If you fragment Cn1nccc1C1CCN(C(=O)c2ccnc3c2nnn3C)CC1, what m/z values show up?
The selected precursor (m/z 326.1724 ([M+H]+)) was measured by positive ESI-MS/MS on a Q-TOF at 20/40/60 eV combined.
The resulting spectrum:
[326.1734, 100] [190.0728, 4] [179.0566, 3] [161.0461, 49] [135.0555, 3] [133.0515, 3] [105.0451, 4] [78.0343, 25]
Ion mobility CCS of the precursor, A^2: 176.1
